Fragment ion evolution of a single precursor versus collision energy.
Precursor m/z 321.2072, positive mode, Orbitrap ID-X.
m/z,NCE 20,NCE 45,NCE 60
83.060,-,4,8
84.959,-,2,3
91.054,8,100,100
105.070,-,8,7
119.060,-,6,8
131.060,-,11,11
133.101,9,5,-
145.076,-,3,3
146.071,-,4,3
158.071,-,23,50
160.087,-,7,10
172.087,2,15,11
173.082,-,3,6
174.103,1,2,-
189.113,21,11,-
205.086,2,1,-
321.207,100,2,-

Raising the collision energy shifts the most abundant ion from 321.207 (C20H25N4+) to 91.054 (C7H7+).
1. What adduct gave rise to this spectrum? [M+H]+
2. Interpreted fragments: 189.113 C10H13N4+, 172.087 C10H10N3+, 158.071 C9H8N3+, 91.054 C7H7+
3. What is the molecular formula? C20H24N4
4. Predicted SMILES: Cc1nccn1-c1ncccc1CNC(c1ccccc1)C(C)C
